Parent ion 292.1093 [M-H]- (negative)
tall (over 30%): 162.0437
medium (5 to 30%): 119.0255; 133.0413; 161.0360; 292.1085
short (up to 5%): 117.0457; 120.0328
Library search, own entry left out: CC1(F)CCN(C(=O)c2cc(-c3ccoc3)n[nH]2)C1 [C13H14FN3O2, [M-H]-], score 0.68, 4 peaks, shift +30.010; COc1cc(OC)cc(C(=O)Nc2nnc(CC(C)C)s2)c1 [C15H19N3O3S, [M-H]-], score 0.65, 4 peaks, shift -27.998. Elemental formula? C17H15N3O2. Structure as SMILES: CC(Nc1ccc2c(c1)OCC(=O)N2)c1cccc(C#N)c1. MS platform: Bruker timsTOF Pro 2. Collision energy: stepped 20/40/60 eV. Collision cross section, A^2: 179.1.
